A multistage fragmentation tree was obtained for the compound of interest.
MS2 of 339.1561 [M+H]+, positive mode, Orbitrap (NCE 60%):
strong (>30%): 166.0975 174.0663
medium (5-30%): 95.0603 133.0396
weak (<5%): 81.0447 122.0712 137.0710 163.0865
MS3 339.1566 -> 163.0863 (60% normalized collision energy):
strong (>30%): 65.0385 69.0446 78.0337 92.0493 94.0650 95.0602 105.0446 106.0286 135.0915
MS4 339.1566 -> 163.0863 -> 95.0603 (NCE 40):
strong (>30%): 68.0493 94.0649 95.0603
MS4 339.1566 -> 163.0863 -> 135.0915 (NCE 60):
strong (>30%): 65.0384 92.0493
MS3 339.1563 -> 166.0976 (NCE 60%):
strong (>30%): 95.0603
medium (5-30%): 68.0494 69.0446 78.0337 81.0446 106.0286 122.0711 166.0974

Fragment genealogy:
C17H19N6O2+ -(C9H7N3O)-> C8H12N3O+
MolecularFormula:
C17H18N6O2
Structure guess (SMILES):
Cc1nc2ccc(NC(=O)c3cc(N4CCOCC4)ncn3)cc2[nH]1
